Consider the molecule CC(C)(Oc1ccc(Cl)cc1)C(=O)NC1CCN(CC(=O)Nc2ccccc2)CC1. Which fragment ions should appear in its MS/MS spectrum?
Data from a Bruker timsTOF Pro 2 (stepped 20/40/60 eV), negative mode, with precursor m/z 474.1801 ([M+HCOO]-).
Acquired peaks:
92.051 8 C6H6N-
126.012 4
126.996 64 C6H4ClO-
300.172 12 C17H22N3O2-
342.139 65 C19H21ClN3O-
428.175 100 C23H27ClN3O3-
